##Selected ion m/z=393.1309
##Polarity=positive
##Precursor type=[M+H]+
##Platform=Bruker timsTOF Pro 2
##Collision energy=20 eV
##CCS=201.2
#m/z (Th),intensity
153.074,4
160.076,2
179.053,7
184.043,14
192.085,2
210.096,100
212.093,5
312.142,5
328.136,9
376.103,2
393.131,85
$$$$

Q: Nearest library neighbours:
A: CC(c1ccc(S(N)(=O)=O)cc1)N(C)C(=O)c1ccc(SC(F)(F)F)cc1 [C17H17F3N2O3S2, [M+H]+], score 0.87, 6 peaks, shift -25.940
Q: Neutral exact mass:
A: 392.1228
Q: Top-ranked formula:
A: C19H24N2O3S2
Q: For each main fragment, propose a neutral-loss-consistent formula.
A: 312.142 C19H22NOS+, 210.096 C11H16NOS+, 184.043 C8H10NO2S+, 179.053 C10H11OS+, 153.074 C9H13S+
Q: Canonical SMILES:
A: CC(c1ccc(S(N)(=O)=O)cc1)N(C)C(=O)c1cc2c(s1)CCCCC2
